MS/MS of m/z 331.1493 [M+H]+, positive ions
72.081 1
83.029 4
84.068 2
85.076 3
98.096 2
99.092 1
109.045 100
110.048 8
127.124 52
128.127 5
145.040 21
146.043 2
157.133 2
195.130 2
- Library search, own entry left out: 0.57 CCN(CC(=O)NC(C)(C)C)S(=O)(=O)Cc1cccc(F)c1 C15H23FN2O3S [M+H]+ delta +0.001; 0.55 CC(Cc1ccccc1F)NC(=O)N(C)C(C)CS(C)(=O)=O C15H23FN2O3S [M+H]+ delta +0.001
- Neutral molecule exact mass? 330.1413
- Possible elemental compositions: C15H23FN2O3S (+2.1 ppm), C13H28FO4PS (-2.9 ppm), C17H24ClFO3 (+6.7 ppm); 57 CHNOPSFCl formulas within 10 ppm
- Formula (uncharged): C15H23FN2O3S
- Parent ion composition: C15H24FN2O3S+
- For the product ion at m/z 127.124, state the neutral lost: C8H9FO3S
- 2D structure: CCC(CO)N1CCN(S(=O)(=O)Cc2cccc(F)c2)CC1
- Instrument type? Bruker timsTOF Pro 2
- Which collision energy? 40 eV
- Collision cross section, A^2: 176.3
